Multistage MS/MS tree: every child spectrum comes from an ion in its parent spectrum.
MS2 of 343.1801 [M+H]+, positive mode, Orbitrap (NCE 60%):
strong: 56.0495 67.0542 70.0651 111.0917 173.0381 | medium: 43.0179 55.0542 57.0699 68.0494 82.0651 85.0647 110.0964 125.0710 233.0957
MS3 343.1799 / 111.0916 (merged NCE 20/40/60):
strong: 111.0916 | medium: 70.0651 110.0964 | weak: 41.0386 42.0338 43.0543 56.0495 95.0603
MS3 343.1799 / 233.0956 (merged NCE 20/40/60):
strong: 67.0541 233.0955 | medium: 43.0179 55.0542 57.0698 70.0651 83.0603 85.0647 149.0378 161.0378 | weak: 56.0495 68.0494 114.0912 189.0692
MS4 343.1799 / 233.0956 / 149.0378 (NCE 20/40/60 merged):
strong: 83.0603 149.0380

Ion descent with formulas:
C15H27N4O3S+, minus C9H16N2O3S gives C6H11N2+
C15H27N4O3S+, minus C6H10N2 gives C9H17N2O3S+, minus C5H8O gives C4H9N2O2S+
{"formula": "C15H26N4O3S", "smiles": "Cc1nn(C)c(C)c1S(=O)(=O)NC1CCN(C2CCOCC2)C1"}
